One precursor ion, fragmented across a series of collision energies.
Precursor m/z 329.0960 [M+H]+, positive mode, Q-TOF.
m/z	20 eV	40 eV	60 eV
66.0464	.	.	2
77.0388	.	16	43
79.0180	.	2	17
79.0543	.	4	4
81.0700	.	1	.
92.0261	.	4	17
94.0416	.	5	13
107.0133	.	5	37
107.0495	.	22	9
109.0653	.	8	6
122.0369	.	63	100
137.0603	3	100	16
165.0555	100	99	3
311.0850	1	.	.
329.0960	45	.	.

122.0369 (C7H6O2+) becomes the base peak at high energy, while 165.0555 (C9H9O3+) holds that role at low energy.
{"fragments": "165.0555 C9H9O3+; 137.0603 C8H9O2+; 122.0369 C7H6O2+; 107.0495 C7H7O+; 94.0416 C6H6O+; 92.0261 C6H4O+; 77.0388 C6H5+", "formula": "C17H16N2O3S", "smiles": "COc1cc(OC)cc(C(=O)Nc2nc3ccc(C)cc3s2)c1"}
